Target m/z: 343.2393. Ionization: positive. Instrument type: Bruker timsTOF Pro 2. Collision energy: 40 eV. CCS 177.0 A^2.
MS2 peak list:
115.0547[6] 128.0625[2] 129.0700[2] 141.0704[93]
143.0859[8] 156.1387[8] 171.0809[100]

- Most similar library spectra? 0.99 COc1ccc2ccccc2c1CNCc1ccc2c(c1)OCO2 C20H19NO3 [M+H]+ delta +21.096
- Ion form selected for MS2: [M+H]+
- Write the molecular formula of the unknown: C21H30N2O2
- Assigned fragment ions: 171.0809 C12H11O+; 156.1387 C9H18NO+; 143.0859 C11H11+; 141.0704 C11H9+; 115.0547 C9H7+
- Loss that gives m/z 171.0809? C9H20N2O
- Structure, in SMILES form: COc1ccc2ccccc2c1CNCC1CCN(CC(C)O)CC1
- Compound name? 1-[4-({[(2-methoxynaphthalen-1-yl)methyl]amino}methyl)piperidin-1-yl]propan-2-ol
